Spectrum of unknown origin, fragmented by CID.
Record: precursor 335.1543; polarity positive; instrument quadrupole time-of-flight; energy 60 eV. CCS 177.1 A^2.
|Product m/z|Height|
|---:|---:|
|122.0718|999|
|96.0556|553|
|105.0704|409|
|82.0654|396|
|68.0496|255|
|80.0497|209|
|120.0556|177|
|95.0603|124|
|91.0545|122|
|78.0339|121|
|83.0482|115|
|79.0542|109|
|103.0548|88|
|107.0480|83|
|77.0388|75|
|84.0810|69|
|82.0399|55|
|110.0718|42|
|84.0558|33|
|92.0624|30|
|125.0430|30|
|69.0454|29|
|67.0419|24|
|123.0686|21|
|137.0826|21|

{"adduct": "[M+H]+", "neutral_mass": "334.1463", "precursor_ion": "C16H23N4O2S+", "fragments": "122.0718 C6H8N3+; 105.0704 C8H9+; 96.0556 C4H6N3+; 82.0654 C5H8N+; 68.0496 C4H6N+", "diagnostic_ions": "77.0388 = phenyl", "formula": "C16H22N4O2S", "rdbe": "8", "name": "N-[2-(2,5-dimethylbenzenesulfonyl)ethyl]-5H,6H,7H,8H-[1,2,4]triazolo[1,5-a]pyridin-6-amine", "smiles": "n1cnn2c1CCC(NCCS(=O)(=O)c1cc(C)ccc1C)C2"}
